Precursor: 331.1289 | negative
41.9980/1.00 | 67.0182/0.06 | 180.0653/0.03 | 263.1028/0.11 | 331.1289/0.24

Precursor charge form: [M-H]-. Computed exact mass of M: 332.1372. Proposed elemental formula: C17H20N2O5. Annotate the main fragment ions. 263.1028 C13H15N2O4-, 180.0653 C9H10NO3-, 67.0182 C4H3O-, 41.9980 CNO-. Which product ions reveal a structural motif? 41.9980 = cyanate. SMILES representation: COc1cc(OC)cc(C(=O)NCCCNC(=O)c2ccco2)c1. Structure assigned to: N-{3-[(3,5-dimethoxybenzoyl)amino]propyl}-2-furamide. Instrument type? Orbitrap ID-X. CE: 30% (normalized).
